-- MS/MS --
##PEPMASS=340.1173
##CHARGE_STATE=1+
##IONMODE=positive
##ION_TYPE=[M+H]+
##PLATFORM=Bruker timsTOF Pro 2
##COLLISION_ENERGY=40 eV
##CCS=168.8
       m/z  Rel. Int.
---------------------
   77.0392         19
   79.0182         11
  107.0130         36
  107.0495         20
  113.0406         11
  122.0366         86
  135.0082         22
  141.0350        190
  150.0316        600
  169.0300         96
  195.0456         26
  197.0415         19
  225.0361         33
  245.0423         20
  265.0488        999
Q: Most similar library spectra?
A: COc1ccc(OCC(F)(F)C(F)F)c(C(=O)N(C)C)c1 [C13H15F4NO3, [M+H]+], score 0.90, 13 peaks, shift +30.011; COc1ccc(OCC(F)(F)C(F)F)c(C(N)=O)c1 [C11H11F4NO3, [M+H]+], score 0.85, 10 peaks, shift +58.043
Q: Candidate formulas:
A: C11H21N3O7S (0.0 ppm), C17H19F2NO2S (-1.3 ppm), C14H17F4NO4 (+1.9 ppm), C16H18FNO6 (-5.3 ppm), C14H17N3O7 (+9.9 ppm); 69 CHNOPSFCl formulas within 10 ppm
Q: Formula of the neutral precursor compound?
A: C14H17F4NO4
Q: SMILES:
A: C(F)(F)(COc1ccc(OC)cc1C(=O)NCC(C)O)C(F)F
